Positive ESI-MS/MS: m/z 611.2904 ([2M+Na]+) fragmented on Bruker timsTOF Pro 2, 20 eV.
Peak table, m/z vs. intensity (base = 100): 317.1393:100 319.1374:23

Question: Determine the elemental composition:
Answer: C16H23ClN2O
Question: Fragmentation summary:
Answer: 317.1393 C16H23ClN2NaO+
